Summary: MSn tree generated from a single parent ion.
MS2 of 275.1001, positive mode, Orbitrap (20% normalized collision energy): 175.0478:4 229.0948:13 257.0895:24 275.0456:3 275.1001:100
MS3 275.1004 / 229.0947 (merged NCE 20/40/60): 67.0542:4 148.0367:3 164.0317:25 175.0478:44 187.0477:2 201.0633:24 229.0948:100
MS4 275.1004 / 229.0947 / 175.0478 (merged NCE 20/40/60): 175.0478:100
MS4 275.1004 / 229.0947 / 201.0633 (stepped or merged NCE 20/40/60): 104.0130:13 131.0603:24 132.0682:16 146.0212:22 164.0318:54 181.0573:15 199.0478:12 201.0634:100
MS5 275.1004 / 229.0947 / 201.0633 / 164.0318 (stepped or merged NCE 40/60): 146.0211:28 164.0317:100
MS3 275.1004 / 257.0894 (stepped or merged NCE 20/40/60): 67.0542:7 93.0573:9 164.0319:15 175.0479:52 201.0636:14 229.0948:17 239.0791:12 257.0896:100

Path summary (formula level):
C12H14F3N2O2+, minus CH2O2 gives C11H12F3N2+, minus C4H6 gives C7H6F3N2+
C12H14F3N2O2+, minus CH2O2 gives C11H12F3N2+, minus C2H4 gives C9H8F3N2+, minus FH4N gives C9H4F2N+
C12H14F3N2O2+, minus H2O gives C12H12F3N2O+
- Ionization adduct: [M+H]+
- Which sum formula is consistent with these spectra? C12H13F3N2O2
- Assigned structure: O=C(O)C1CCN(c2ccc(C(F)(F)F)cn2)CC1
